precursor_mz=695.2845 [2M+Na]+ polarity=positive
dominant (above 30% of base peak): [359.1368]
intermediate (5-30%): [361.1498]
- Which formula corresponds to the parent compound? C20H20N2O3
- Can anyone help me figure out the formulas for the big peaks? 359.1368 C20H20N2NaO3+
- Instrument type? Bruker timsTOF Pro 2
- CE: 40 eV
- Collision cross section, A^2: 257.3
